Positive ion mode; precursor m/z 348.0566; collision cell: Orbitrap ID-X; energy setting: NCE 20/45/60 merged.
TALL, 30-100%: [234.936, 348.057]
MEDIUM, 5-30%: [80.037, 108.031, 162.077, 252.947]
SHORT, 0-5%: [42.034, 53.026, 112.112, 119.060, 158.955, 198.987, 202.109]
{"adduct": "[M+H]+", "formula": "C12H18IN3O", "fragments": "234.936 C5H4IN2O+; 108.031 C5H4N2O+; 80.037 C4H4N2+", "smiles": "CC1CC(C)CN(C(=O)c2nn(C)cc2I)C1", "name": "1-[(4-iodo-1-methyl-1H-pyrazol-3-yl)carbonyl]-3,5-dimethylpiperidine"}
